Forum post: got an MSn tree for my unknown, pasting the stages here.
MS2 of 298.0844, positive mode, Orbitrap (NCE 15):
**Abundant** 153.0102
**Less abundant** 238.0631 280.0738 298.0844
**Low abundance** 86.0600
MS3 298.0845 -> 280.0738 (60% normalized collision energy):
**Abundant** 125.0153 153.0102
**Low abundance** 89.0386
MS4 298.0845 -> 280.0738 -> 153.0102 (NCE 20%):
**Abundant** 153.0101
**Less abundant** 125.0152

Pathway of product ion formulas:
C14H17ClNO4+ -(H2O)-> C14H15ClNO3+ -(C6H9NO2)-> C8H6ClO+
Which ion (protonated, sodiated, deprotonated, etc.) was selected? [M+H]+. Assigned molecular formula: C14H16ClNO4. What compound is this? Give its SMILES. Cc1cccc(C(=O)N2CCOCC2CC(=O)O)c1Cl.
